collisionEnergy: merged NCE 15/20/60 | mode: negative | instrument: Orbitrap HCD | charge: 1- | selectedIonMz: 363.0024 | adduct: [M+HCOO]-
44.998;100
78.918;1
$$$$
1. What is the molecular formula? C11H15BrN2O2S
2. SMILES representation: O=C(NCc1ccc(Br)s1)NCC1CCCO1
